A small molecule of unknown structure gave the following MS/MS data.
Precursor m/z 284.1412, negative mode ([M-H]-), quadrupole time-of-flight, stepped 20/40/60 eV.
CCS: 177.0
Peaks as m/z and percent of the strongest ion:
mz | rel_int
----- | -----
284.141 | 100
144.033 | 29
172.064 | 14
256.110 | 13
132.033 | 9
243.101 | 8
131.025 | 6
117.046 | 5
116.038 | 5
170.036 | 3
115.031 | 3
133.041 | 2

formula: C16H19N3O2
smiles: C=C(CC)CNC(=O)c1ccc2[nH]c(=O)n(C3CC3)c2c1
